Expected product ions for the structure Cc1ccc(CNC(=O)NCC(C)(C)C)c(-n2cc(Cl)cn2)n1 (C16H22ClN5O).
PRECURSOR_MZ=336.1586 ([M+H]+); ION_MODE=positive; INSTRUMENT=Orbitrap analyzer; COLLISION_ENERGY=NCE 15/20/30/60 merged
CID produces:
strong (over 30%): 88.112 [C5H14N+]	170.071 [C10H8N3+]	171.079 [C10H9N3+]	179.037	206.048 [C10H9ClN3+]	223.075 [C10H12ClN4+]	249.054 [C11H10ClN4O+]. medium (5 to 30%): 132.068 [C8H8N2+]	143.060 [C9H7N2+]	145.076	161.071 [C9H9N2O+]	205.040	336.158 [C16H23ClN5O+]. weak (up to 5%): 71.085 [C5H11+]	109.076 [C6H9N2+]	116.049	134.060 [C8H8NO+]	144.068.
